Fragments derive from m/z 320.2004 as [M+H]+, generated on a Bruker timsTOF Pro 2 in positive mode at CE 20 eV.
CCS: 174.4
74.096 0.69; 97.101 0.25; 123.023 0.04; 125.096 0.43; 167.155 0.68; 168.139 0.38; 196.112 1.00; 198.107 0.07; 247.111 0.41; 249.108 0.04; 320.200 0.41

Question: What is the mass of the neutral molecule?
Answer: 319.1930
Question: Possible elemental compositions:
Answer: C12H23F2N7O (-0.3 ppm), C14H29N3O3S (+0.5 ppm), C14H26F5NO (-1.0 ppm), C19H26FNO2 (-5.1 ppm), C16H30ClNO3 (+5.3 ppm); 15 CHNOPSFCl formulas within 10 ppm
Question: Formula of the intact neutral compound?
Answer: C14H29N3O3S
Question: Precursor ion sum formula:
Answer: C14H30N3O3S+
Question: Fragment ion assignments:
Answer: 247.111 C10H19N2O3S+, 168.139 C10H18NO+, 167.155 C10H19N2+, 125.096 C8H13O+, 97.101 C7H13+, 74.096 C4H12N+
Question: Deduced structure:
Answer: CCN(CC)S(=O)(=O)NCCNC(=O)CC1CCCCC1
